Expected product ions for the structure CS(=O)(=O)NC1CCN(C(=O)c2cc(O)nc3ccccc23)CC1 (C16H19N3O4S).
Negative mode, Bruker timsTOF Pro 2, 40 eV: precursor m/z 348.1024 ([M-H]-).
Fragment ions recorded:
<mz>78.9859 93.9973 120.0121 144.0447 197.0780 199.0514 251.0887 348.1013</mz>
<y>0.139 1.000 0.579 0.138 0.079 0.106 0.081 0.288</y>
<ion>"CH3O2S-" "CH4NO2S-" "C3H6NO2S-" "" "" "C11H7N2O2-" "" "C16H18N3O4S-"</ion>
CCS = 187.1
